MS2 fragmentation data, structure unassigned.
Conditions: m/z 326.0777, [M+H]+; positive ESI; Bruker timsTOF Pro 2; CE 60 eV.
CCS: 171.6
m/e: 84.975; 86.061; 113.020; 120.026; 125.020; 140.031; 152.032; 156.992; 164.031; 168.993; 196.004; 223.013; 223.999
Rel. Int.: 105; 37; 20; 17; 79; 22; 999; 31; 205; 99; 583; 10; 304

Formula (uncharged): C14H13F2N3O2S. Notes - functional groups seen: amide; benzene ring; thiazole; aryl fluoride. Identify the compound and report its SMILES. NC(=O)CCCNC(=O)c1csc(-c2c(F)cccc2F)n1.
